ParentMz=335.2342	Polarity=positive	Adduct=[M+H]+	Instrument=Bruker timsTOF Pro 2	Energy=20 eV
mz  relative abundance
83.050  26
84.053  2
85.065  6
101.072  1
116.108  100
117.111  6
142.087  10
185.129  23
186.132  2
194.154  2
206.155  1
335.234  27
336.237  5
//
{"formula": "C19H30N2O3", "smiles": "CN(C(=O)NCCOc1cccc(C(C)(C)C)c1)C1CCOCC1"}
